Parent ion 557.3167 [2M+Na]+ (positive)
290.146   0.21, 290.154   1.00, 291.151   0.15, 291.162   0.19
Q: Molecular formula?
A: C15H22FNO2
Q: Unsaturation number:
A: 5
Q: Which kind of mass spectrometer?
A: Bruker timsTOF Pro 2
Q: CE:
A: 40 eV
Q: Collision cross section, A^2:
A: 240.4
